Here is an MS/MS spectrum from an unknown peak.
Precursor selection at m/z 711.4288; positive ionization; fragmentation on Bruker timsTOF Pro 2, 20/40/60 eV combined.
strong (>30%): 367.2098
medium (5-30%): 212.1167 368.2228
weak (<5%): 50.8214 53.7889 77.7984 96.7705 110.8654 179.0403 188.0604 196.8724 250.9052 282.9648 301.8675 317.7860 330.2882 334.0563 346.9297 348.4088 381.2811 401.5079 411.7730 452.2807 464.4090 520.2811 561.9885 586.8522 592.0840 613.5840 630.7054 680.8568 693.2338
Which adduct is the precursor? [2M+Na]+. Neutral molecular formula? C19H28N4O2. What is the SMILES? CCn1c(CN(C)C(=O)CNC(=O)CC(C)(C)C)nc2ccccc21.
